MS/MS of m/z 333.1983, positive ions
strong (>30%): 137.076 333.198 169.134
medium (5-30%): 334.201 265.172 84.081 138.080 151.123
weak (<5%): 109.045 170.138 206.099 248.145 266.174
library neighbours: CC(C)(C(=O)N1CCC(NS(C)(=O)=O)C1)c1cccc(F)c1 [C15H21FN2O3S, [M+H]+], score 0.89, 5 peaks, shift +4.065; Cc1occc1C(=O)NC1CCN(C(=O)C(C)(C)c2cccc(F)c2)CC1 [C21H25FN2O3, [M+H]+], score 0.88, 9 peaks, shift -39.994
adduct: [M+H]+
candidate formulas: C19H25FN2O2 (+3.1 ppm), C19H28N2OS (-3.6 ppm), C13H27F3N2O4 (-3.8 ppm), C24H25F (-9.0 ppm); 27 CHNOPSFCl formulas within 10 ppm
formula: C19H25FN2O2
diagnostic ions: 109.045 = fluorobenzyl, 84.081 = tetrahydropyridinium (piperidine type)
groups: amide, benzene ring, piperidine, aryl fluoride
smiles: CC(C)(C(=O)N1CCC(NC(=O)C2CC2)CC1)c1cccc(F)c1
instrument: Bruker timsTOF Pro 2
collision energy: 20 eV
ccs: 175.4
